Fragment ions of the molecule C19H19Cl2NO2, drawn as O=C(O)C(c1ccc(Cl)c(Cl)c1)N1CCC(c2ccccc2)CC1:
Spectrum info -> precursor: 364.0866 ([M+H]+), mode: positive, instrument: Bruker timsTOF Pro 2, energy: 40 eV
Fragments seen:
83.073 (3), 84.081 (3), 111.000 (22), 139.006 (3), 146.977 (46), 158.977 (13), 160.113 (18), 162.129 (47), 167.998 (11), 174.972 (100), 202.967 (48), 318.082 (20)
